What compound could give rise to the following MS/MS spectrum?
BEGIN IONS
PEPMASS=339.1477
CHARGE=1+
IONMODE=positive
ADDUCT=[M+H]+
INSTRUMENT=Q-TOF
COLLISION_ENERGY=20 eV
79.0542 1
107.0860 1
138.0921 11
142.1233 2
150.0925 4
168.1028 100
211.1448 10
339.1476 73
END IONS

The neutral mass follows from [M+H]+ as 339.1477 - 1.0073 = 338.1404 Da.
Mass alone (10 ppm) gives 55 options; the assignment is C17H23ClN2O3, error +2.1 ppm, RDBE 7.
Peak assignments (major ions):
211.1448 C11H19N2O2+, loss of C6H5ClO
168.1028 C9H14NO2+, loss of C8H10ClNO
150.0925 C9H12NO+, loss of C8H12ClNO2
138.0921 C8H12NO+, loss of C9H12ClNO2
Portions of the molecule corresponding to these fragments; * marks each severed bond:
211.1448 *CCNC(=O)N1CCC2(CCOCC2)C1
168.1028 *C(=O)N1CCC2(CCOCC2)C1
138.0921 *N1CCC2(CCOCC2)C1
Conclusion: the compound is O=C(NCCOc1ccc(Cl)cc1)N1CCC2(CCOCC2)C1, formula C17H23ClN2O3.
